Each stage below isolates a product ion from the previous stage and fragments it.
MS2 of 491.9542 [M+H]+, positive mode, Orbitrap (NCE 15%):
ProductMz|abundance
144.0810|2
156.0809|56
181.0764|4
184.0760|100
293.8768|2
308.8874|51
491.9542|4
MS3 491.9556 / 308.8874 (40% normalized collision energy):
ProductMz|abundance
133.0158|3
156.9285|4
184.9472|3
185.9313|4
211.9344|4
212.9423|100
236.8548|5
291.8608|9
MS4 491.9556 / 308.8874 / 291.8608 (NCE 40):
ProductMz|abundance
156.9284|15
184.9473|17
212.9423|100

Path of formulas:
C19H16Br2N3O3+, minus C12H9NO gives C7H7Br2N2O2+, minus H3N gives C7H4Br2NO2+
Question: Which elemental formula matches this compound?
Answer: C19H15Br2N3O3
Question: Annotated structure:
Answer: c1ccc2ccc(NCC(=O)NN=Cc3cc(Br)c(O)c(Br)c3O)cc2c1
